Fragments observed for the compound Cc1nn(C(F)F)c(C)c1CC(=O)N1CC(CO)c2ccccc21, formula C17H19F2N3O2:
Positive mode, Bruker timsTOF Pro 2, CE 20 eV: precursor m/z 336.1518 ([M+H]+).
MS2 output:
strong (>30%): 336.152
medium (5-30%): 109.077 132.081 150.092 159.073 268.145 316.146
weak (<5%): 130.066 296.140
Ion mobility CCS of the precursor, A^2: 179.4
